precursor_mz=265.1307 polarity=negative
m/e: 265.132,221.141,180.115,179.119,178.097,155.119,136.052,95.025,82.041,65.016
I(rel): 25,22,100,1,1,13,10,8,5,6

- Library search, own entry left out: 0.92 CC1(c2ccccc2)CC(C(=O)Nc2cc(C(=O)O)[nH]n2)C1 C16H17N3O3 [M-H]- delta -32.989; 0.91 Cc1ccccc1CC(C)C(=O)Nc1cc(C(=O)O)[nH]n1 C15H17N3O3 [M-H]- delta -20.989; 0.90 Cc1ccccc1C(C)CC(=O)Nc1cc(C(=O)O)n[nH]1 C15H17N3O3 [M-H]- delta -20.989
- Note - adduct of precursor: [M-H]-
- Which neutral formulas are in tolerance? C12H18N4O3 (+0.3 ppm), C9H19FN4O4 (-4.0 ppm), C12H21ClF2N2 (+6.9 ppm), C10H17F3N4O (+9.5 ppm); 12 CHNOPSFCl formulas within 10 ppm
- Based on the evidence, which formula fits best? C12H18N4O3
- Calculated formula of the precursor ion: C12H17N4O3-
- Loss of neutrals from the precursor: CO2 (carbon dioxide) to 221.141
- Which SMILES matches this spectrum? CCC1C(C(=O)Nc2cc(C(=O)O)[nH]n2)CCN1C
- Which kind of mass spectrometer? Bruker timsTOF Pro 2
- Energy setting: stepped 20/40/60 eV
- Collision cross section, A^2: 162.0
